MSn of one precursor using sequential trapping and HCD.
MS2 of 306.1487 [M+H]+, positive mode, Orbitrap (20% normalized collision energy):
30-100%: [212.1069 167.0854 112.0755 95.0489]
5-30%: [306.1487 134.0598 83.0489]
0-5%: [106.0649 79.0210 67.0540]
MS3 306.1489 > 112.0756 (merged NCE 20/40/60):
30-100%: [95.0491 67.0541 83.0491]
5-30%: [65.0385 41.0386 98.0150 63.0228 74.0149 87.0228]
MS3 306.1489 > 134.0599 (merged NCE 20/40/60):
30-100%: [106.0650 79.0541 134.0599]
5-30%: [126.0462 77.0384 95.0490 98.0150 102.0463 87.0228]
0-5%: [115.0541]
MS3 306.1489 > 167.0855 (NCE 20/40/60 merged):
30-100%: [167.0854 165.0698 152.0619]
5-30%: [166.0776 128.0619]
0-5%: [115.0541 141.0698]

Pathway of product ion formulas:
C20H20NO2+ -(C14H10O)-> C6H10NO+
C20H20NO2+ -(C12H12O)-> C8H8NO+
C20H20NO2+ -(C7H9NO2)-> C13H11+
Formula: C20H19NO2
Smiles: O=C(NCCc1ccoc1)C(c1ccccc1)c1ccccc1
